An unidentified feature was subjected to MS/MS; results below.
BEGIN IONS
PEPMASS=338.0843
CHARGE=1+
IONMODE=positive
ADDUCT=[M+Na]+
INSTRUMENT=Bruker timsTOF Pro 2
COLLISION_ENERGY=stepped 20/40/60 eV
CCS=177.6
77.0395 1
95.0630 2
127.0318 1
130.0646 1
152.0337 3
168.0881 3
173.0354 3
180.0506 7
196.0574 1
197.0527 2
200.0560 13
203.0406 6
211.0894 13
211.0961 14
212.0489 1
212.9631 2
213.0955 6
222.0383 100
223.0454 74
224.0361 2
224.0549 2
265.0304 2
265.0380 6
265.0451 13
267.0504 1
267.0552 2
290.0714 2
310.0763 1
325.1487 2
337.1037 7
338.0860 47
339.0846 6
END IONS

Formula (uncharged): C12H12F3N5O2. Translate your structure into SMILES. CCONC(=O)Nc1cn(-c2ccccc2C(F)(F)F)nn1.
